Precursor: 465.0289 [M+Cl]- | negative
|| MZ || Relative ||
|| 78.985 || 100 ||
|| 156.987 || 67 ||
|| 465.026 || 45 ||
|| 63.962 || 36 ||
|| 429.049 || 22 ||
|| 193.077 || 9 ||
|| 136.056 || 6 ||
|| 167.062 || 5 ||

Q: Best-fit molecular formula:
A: C18H20ClFN2O3S2
Q: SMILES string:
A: CS(=O)(=O)N(CC(=O)NCCSCc1cccc(Cl)c1)c1ccc(F)cc1
Q: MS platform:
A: Orbitrap ID-X, MSn scans merged into one pseudo-MS2
Q: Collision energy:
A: merged NCE 15/20/40/60
